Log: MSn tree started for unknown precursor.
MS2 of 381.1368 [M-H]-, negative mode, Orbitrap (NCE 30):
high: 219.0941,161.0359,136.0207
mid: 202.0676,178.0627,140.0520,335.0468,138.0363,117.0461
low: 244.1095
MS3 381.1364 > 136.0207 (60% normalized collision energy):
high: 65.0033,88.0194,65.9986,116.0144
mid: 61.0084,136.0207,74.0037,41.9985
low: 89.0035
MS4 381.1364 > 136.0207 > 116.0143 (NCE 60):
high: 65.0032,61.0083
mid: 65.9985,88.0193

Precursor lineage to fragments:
C20H18FN4O3- -(C13H15N3O2)-> C7H3FNO- -(FH)-> C7H2NO-
FORMULA	C20H19FN4O3
SMILES	O=C(NCC(=O)N1CCC(c2noc3cc(F)ccc23)CC1)c1cccnc1
